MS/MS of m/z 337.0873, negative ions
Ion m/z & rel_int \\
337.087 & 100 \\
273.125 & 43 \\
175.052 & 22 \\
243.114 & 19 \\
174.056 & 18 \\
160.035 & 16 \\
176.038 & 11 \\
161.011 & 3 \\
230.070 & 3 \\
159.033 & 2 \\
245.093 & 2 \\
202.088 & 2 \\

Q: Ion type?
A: [M-H]-
Q: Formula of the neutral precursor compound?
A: C15H18N2O5S
Q: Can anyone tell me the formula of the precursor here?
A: C15H17N2O5S-
Q: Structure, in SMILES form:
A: CN1C(=O)c2ccc(S(=O)(=O)NC3CCOC3(C)C)cc2C1=O
Q: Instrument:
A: Bruker timsTOF Pro 2
Q: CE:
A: 20/40/60 eV combined
Q: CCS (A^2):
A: 177.6
